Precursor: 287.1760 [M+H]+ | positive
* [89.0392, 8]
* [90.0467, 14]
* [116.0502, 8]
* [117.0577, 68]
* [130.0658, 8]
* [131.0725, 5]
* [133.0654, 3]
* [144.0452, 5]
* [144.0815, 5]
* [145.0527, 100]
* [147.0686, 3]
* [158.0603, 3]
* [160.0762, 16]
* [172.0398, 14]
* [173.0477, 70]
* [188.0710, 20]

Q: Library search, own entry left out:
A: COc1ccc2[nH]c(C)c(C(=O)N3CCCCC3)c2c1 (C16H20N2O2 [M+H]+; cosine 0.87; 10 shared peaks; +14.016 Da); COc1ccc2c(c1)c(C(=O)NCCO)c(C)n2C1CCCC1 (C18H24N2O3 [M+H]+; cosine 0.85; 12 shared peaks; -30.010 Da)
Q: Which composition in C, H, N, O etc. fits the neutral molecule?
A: C17H22N2O2
Q: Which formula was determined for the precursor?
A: C17H23N2O2+
Q: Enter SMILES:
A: CCCn1c(C)c(C(=O)NC2CC2)c2cc(OC)ccc21
Q: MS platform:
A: Bruker timsTOF Pro 2
Q: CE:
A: 60 eV
Q: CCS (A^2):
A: 239.4
